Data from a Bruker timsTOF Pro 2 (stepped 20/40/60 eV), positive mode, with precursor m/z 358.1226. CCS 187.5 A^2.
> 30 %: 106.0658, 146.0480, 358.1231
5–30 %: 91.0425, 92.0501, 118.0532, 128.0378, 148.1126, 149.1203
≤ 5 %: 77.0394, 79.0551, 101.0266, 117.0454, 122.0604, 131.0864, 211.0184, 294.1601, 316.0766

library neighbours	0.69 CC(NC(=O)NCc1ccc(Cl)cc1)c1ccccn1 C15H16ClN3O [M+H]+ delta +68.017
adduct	[M+H]+
candidate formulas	C10H21ClFN7O2S (+0.9 ppm), C16H13F2N7O (+1.0 ppm), C18H19N3O3S (+1.7 ppm), C18H22ClF2NS (+6.6 ppm); 86 CHNOPSFCl formulas within 10 ppm
formula	C18H19N3O3S
fragments	316.0766 C15H14N3O3S+; 149.1203 C10H15N+; 148.1126 C10H14N+; 146.0480 C8H6N2O+; 118.0532 C7H6N2+; 106.0658 C7H8N+; 92.0501 C6H6N+; 91.0425 C6H5N+
smiles	CCCCc1ccc(NS(=O)(=O)c2ccc3[nH]c(=O)cnc3c2)cc1
